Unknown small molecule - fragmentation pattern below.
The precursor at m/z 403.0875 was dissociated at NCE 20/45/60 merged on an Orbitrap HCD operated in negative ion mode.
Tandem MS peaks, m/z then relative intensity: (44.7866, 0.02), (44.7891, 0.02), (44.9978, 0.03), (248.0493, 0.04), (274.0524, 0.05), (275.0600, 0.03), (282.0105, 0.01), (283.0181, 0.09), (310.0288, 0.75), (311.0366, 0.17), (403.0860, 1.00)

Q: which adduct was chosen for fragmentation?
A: [M-H]-
Q: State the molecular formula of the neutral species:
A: C21H14ClFN6
Q: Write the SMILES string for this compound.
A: n1cc2ncc(C#N)c(Nc3ccc(F)c(Cl)c3)c2cc1NCc1cccnc1
Q: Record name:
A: Tpl2 Kinase Inhibitor
